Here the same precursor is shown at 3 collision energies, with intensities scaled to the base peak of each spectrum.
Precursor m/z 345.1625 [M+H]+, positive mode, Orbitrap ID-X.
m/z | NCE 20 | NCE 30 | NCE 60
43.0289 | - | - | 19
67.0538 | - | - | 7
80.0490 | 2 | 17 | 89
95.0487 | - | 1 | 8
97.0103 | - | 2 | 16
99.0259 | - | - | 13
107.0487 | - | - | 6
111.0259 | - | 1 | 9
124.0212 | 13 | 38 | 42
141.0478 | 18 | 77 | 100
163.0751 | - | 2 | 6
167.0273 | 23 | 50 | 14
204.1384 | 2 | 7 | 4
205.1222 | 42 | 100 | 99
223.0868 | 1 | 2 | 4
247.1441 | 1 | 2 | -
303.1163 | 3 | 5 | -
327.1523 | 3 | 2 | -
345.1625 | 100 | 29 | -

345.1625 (C19H25N2O2S+) rules the low-energy spectrum, and 141.0478 (C6H9N2S+) rules the high-energy one.
FRAGMENTS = 205.1222 C13H17O2+, 167.0273 C7H7N2OS+, 141.0478 C6H9N2S+, 124.0212 C6H6NS+, 99.0259 C5H7S+, 97.0103 C5H5S+, 43.0289 CH3N2+
FORMULA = C19H24N2O2S
SMILES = Cc1ccsc1C=NNC(=O)c1cc(C(C)C)cc(C(C)C)c1O
